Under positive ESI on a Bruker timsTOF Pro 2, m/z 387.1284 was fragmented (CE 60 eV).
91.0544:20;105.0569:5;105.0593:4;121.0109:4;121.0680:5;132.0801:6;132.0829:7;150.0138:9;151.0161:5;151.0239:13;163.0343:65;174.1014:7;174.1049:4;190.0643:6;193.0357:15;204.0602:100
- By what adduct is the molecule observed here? [M+Na]+
- what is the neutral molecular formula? C19H19F3N2O2
- What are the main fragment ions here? 204.0602 C7H10F3NNaO+, 151.0239 C5H4F3NO+, 105.0569 C7H7N+
- Compound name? N-{2-oxo-2-[3-(trifluoromethyl)piperidin-1-yl]ethyl}naphthalene-2-carboxamide
- Top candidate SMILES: O=C(NCC(=O)N1CCCC(C(F)(F)F)C1)c1ccc2ccccc2c1
